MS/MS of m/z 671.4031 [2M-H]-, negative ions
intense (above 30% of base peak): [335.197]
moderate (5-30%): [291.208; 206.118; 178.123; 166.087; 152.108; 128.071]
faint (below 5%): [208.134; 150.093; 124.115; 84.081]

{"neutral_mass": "336.2049", "formula": "C18H28N2O4", "fragments": "335.197 C18H27N2O4-; 178.123 C11H16NO-; 128.071 C6H10NO2-", "smiles": "C1CCCC(N2CC(C(=O)N3CCCCC3C(=O)O)CC2=O)CC1", "instrument": "Bruker timsTOF Pro 2", "collision_energy": "60 eV", "ccs": "257.5"}
